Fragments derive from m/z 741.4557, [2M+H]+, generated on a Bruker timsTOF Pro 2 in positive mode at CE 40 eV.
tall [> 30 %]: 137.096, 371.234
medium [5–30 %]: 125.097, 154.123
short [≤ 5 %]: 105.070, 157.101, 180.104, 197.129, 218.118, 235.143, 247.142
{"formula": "C22H30N2O3", "fragments": "371.234 C22H31N2O3+, 235.143 C13H19N2O2+, 197.129 C10H17N2O2+, 154.123 C9H16NO+, 137.096 C9H13O+, 125.097 C8H13O+", "groups": "urea; benzene ring", "smiles": "O=C(NCC1(c2ccccc2)CCOCC1)N1CC2(CCCO2)C1C1CC1"}
